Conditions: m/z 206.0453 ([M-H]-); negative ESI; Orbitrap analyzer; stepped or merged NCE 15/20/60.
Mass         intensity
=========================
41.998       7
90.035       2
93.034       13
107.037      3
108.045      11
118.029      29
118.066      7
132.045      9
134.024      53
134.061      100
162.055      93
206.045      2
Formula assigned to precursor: C10H8NO4-
For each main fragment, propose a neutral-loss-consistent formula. 162.055 C9H8NO2-, 134.061 C8H8NO-, 134.024 C7H4NO2-, 132.045 C8H6NO-, 118.066 C8H8N-, 118.029 C7H4NO-, 108.045 C6H6NO-, 41.998 CNO-
Candidate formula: C10H9NO4
Substructures: carboxylic acid, benzene ring
Translate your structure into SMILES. CC(C(=O)O)n1c(=O)oc2ccccc21
